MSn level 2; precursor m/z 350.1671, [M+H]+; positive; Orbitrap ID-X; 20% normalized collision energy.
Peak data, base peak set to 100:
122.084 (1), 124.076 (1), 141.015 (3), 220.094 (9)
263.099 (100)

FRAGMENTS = 263.099 C14H13F2N2O+
FORMULA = C18H21F2N3O2
SMILES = Cn1cccc1C(CNC(=O)c1c(F)cccc1F)N1CCOCC1
